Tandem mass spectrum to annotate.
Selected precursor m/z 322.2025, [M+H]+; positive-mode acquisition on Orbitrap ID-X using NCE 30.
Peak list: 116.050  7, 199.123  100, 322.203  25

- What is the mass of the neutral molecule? 321.1953
- State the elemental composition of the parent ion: C19H24N5+
- Assign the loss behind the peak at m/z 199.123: C6H9N3
- Molecular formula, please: C19H23N5
- Please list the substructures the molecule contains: tertiary amine, nitrile, benzene ring, piperidine, pyrimidine
- Suggested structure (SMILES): n1cc(C)cnc1N(C)C1CCCN(Cc2cccc(C#N)c2)C1
- Compound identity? 3-({3-[methyl(5-methylpyrimidin-2-yl)amino]piperidin-1-yl}methyl)benzonitrile
